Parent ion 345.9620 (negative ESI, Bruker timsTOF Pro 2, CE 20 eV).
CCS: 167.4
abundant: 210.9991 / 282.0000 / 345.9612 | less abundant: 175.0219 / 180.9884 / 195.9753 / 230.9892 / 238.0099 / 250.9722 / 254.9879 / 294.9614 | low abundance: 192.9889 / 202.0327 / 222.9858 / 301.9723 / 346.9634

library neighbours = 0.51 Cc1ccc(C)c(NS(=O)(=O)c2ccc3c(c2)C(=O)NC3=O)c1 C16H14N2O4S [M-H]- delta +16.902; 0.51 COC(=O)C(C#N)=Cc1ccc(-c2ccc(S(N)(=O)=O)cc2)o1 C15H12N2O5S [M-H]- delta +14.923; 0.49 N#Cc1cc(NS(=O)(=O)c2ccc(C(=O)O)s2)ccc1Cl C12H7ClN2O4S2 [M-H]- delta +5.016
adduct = [M-H]-
formula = C12H10ClNO5S2
fragments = 301.9723 C11H9ClNO3S2-, 294.9614 C11H5NO5S2-, 222.9858 C7H8ClO4S-
rdbe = 8
smiles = COc1cc(S(=O)(=O)Nc2ccsc2)c(Cl)cc1C(=O)O
